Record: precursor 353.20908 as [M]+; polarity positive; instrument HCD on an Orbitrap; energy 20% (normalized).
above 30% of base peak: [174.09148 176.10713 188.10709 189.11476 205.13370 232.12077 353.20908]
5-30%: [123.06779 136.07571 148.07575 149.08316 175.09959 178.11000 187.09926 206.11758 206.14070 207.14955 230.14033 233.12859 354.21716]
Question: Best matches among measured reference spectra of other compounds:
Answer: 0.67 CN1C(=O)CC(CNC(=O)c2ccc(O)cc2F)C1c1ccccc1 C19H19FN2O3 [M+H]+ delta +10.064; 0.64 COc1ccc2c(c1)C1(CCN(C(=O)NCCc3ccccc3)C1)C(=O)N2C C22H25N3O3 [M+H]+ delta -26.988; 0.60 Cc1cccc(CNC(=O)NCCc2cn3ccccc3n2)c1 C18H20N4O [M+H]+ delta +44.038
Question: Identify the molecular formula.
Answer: C21H27N3O2
Question: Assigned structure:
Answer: COc1ccccc1N1CCC(CNC(=O)c2cc3c([nH]2)CCCC3)C1
